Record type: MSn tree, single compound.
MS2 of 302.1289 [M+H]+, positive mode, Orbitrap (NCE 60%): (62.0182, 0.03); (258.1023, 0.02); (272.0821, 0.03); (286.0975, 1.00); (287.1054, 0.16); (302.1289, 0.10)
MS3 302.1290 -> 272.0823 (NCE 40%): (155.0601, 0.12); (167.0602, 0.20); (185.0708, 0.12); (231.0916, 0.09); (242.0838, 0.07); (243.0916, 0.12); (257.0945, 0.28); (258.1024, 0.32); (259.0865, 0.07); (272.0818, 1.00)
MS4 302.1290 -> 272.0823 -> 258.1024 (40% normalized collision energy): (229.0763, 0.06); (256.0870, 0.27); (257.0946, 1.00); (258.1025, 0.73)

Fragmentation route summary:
C19H16N3O+ -(C2H6)-> C17H10N3O+
Which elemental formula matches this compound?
C19H15N3O
Biosynthetic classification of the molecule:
Alkaloids; Tryptophan alkaloids
Assigned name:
Dehydroevodiamine
Structure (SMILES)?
CN1C2=C3N=c4ccccc4=C3CCN2C(=O)c2ccccc21
Which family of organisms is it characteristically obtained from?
Rutaceae
